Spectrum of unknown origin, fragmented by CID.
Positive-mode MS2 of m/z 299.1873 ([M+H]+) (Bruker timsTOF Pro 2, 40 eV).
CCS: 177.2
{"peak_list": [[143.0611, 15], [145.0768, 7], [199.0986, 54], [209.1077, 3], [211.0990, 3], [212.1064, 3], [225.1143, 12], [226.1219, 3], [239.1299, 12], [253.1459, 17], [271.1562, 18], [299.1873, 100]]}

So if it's [M+H]+, the molecule itself is 299.1873 - 1.0073 = 298.1800 Da.
Entry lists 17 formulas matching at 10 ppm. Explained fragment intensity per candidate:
C17H22N4O +2.2 ppm, 100%
C13H27FO6 +2.9 ppm, 83%
C9H26N6O3S +4.4 ppm, 85%
C12H22F4N4 +6.6 ppm, 44%
C10H19FN10 +7.4 ppm, 78%
Most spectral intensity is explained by C17H22N4O; it sits at +2.2 ppm with RDBE 9.
The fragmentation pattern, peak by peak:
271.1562 C15H19N4O+, loss of ethylene (C2H4)
253.1459 C15H17N4+, loss of ethanol (C2H6O)
239.1299 C14H15N4+, loss of C3H8O
225.1143 C13H13N4+, loss of C4H10O
199.0986 C11H11N4+, loss of C6H12O
145.0768 C9H9N2+, loss of C8H14N2O
143.0611 C9H7N2+, loss of C8H16N2O
Explained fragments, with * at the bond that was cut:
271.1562 *OCC1CCN(c2cc(Nc3ccccc3)ncn2)C1
253.1459 *CC1CCN(c2cc(Nc3ccccc3)ncn2)C1
239.1299 *C1CCN(c2cc(Nc3ccccc3)ncn2)C1
225.1143 *CCN(C*)c1cc(Nc2ccccc2)ncn1
Structure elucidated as CCOCC1CCN(c2cc(Nc3ccccc3)ncn2)C1; its formula is C17H22N4O.
